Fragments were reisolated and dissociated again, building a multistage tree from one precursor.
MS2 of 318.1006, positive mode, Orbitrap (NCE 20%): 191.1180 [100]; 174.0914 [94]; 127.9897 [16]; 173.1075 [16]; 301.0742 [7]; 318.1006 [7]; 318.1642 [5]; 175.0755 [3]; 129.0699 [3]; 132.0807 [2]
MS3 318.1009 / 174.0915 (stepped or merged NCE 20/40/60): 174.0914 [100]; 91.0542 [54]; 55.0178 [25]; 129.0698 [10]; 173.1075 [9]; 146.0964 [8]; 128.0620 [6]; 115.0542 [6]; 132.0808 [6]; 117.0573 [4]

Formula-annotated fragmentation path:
C16H17ClN3O2+, minus C5H5ClN2O gives C11H12NO+
Adduct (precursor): [M+H]+. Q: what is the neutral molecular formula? C16H16ClN3O2. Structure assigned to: rac-4-chloro-N-[(2R,3S)-6-oxo-2-phenylpiperidin-3-yl]-1H-pyrrole-2-carboxamide. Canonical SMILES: O=C1CCC(NC(=O)c2cc(Cl)c[nH]2)C(c2ccccc2)N1.
